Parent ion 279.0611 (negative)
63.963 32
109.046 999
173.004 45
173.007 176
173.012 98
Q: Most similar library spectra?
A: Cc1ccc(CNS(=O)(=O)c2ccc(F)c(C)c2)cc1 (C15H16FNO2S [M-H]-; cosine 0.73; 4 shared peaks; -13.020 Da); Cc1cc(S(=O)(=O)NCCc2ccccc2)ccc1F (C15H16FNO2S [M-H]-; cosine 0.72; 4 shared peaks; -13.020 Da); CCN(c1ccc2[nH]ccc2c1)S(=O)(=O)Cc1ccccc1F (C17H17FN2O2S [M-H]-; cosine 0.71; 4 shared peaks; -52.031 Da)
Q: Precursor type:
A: [M-H]-
Q: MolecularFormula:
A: C13H13FN2O2S
Q: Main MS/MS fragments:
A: 109.046 C7H6F-; 63.963 O2S-
Q: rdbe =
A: 8
Q: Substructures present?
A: sulfonamide, benzene ring, pyridine, aryl fluoride
Q: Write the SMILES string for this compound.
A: Cc1cc(S(=O)(=O)NCc2ccccn2)ccc1F
Q: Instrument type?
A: Bruker timsTOF Pro 2
Q: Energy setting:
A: 40 eV
Q: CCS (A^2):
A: 163.5
